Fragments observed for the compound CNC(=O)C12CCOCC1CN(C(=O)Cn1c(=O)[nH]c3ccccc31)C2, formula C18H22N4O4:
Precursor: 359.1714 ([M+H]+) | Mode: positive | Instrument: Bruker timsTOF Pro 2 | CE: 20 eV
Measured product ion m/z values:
126.093/0.03
147.057/0.14
167.119/0.07
175.051/0.08
185.129/1.00
359.172/0.95
Ion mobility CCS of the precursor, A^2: 185.0
